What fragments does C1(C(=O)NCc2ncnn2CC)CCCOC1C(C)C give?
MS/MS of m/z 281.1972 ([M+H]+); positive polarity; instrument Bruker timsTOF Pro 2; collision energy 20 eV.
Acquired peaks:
over 30%	127.098; 127.112; 155.108; 263.187; 281.198
5 to 30%	109.102; 110.072; 209.140
up to 5%	71.050; 137.097; 153.078; 181.145
